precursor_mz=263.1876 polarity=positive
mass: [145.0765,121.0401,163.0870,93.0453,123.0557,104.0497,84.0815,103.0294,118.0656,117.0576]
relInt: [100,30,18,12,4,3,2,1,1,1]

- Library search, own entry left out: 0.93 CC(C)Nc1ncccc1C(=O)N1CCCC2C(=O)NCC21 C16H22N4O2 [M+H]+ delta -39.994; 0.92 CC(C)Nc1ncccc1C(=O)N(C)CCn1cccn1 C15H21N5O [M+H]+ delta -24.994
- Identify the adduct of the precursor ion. [M+H]+
- Which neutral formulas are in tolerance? C11H23FN4O2 (-0.7 ppm), C12H27N2O2P (-2.6 ppm), C13H27ClN2O (-3.3 ppm), C14H22N4O (+3.7 ppm), C14H30S2 (+5.5 ppm); 8 CHNOPSFCl formulas within 10 ppm
- Which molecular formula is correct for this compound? C14H22N4O
- Which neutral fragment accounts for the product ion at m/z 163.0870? C5H12N2
- Anything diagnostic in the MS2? 84.0815 = tetrahydropyridinium (piperidine type)
- Present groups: amide, primary amine, pyridine, piperidine
- SMILES: CC(C)Nc1ncccc1C(=O)N1CCC(N)CC1
- Which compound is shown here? 3-(4-aminopiperidine-1-carbonyl)-N-(propan-2-yl)pyridin-2-amine
- Instrument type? Bruker timsTOF Pro 2
- Collision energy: 40 eV
